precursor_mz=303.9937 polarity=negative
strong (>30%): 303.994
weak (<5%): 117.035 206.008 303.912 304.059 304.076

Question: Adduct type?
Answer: [M-H]-
Question: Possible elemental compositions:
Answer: C15H9Cl2NO2 (-0.2 ppm), C14H9ClNO3P (+0.4 ppm), C7H8F4N3O2PS (-0.4 ppm), C11H7ClF3N3S (+2.8 ppm); 29 CHNOPSFCl formulas within 5 ppm
Question: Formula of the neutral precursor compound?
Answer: C15H9Cl2NO2
Question: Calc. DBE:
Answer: 11
Question: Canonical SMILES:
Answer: O=c1cc(Nc2cc(Cl)cc(Cl)c2)c2ccccc2o1
Question: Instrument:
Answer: Orbitrap ID-X
Question: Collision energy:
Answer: NCE 20%
